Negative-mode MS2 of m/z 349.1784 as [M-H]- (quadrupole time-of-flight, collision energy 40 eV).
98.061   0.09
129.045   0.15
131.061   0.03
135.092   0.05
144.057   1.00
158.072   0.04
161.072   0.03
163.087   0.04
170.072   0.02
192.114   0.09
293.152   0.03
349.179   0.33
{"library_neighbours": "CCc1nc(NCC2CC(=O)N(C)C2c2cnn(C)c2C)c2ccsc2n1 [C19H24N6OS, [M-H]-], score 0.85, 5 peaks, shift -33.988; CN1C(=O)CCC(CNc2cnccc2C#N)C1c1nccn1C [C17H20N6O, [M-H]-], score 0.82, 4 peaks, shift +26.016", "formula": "C19H22N6O", "name": "(5R,6S)-1-methyl-6-(1-methyl-1H-pyrazol-4-yl)-5-{[(1,6-naphthyridin-4-yl)amino]methyl}piperidin-2-one", "smiles": "CN1C(=O)CCC(CNc2ccnc3ccncc23)C1c1cnn(C)c1"}
